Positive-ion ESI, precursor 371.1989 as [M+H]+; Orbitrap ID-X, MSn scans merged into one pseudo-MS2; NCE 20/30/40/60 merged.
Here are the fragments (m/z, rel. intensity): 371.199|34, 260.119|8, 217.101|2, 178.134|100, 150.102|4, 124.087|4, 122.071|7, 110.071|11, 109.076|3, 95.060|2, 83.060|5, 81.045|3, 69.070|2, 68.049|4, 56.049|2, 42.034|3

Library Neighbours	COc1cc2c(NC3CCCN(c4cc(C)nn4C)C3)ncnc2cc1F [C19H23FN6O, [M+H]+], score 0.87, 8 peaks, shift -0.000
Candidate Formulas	C12H31N6O3PS (+0.1 ppm), C19H23FN6O (-0.3 ppm), C11H25ClF2N10 (-1.1 ppm), C18H27FN2O5 (+3.3 ppm); 32 CHNOPSFCl formulas within 5 ppm
Formula	C19H23FN6O
Precursor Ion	C19H24FN6O+
Groups	methoxy; benzene ring; piperidine; pyrazole; pyrimidine; aryl fluoride
Smiles	COc1ccc2c(NC3CCCN(c4cc(C)nn4C)C3)ncnc2c1F
